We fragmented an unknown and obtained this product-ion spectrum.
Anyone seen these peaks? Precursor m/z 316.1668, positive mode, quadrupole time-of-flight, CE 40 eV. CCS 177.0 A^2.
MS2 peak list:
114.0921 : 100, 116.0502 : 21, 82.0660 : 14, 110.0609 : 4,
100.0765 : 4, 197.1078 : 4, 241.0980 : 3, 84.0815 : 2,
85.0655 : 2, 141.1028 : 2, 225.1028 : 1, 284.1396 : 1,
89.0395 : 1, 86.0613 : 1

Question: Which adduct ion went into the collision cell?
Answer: [M+H]+
Question: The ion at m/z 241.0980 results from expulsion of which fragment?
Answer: C3H9NO
Question: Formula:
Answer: C17H21N3O3
Question: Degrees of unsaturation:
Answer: 9
Question: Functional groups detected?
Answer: amide, methoxy, nitrile, benzene ring, pyrrolidine
Question: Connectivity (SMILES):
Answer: CNC(=O)C1(COC)CCCN1C(=O)Cc1ccc(C#N)cc1
Question: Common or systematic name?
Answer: 1-[2-(4-cyanophenyl)acetyl]-2-(methoxymethyl)-N-methylpyrrolidine-2-carboxamide
